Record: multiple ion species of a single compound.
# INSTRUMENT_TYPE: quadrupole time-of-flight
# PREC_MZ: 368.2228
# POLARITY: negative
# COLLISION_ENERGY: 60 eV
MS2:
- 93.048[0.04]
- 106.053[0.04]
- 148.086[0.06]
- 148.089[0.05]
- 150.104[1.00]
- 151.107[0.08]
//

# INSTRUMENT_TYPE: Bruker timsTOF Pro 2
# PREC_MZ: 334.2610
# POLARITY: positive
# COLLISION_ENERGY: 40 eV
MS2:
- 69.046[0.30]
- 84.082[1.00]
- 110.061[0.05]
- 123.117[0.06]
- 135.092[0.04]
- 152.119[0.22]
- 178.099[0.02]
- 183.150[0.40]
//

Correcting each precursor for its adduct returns 333.2534 from 368.2228 as [M+Cl]-; 333.2537 from 334.2610 as [M+H]+.
1. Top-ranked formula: C18H31N5O
2. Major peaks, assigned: from the [M+Cl]- precursor, 150.104 C8H12N3-, 106.053 C6H6N2-
3. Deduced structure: CC1(C)CC(NC(=O)N2CCCCC2c2ncc[nH]2)CC(C)(C)N1
